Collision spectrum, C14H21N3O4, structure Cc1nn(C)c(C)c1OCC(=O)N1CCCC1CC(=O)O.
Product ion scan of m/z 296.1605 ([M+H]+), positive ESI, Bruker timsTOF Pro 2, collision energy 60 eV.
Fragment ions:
70.065 : 100 / 82.065 : 21 / 83.073 : 13 / 84.081 : 18 / 97.076 : 15 / 100.076 : 28 / 112.076 : 14 / 127.087 : 19
